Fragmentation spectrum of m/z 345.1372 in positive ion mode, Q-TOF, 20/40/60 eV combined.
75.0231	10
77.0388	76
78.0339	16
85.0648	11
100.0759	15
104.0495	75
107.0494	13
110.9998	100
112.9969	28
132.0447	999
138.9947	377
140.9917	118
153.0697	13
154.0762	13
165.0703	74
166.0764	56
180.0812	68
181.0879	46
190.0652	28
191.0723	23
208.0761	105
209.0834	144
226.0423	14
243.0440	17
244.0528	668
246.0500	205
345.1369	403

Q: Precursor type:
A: [M+H]+
Q: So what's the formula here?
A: C19H21ClN2O2
Q: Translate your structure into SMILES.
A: O=C(Nc1cccc(CNC2CCCOC2)c1)c1ccccc1Cl
